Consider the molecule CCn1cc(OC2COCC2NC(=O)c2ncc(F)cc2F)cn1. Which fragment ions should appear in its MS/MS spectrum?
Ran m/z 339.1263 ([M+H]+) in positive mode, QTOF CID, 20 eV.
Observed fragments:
strong (>30%): 339.127 [C15H17F2N4O3+] 181.098
medium (5-30%): 321.116 [C15H15F2N4O2+] 295.101 [C13H13F2N4O2+] 197.053 [C9H7F2N2O+] 163.087 159.037 [C6H5F2N2O+] 153.067 151.087 142.011 [C6H2F2NO+] 125.072
weak (<5%): 303.106 [C15H13F2N4O+] 227.063 [C10H9F2N2O2+] 153.103 126.092 113.071 [C5H9N2O+]
Collision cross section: 175.0
